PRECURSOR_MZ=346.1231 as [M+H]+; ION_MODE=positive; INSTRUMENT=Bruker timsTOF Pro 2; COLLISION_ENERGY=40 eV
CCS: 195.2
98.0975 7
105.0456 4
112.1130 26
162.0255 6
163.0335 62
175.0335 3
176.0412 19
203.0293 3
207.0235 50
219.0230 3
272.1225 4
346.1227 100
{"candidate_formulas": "C14H20FN3O4S (-0.1 ppm), C9H21ClFN7O2S (+2.4 ppm), C17H19N3O3S (+3.2 ppm), C14H20F5NOS (-8.0 ppm), C13H23Cl2F2N3O (-8.1 ppm); 70 CHNOPSFCl formulas within 10 ppm", "formula": "C17H19N3O3S", "fragments": "219.0230 C10H7N2O2S+, 176.0412 C9H8N2S+, 163.0335 C8H7N2S+, 162.0255 C8H6N2S+, 112.1130 C7H14N+, 98.0975 C6H12N+", "groups": "ester, amide, pyridine, piperidine, thiazole", "smiles": "CC1CCN(C(=O)COC(=O)c2cnc(-c3ccncc3)s2)CC1"}
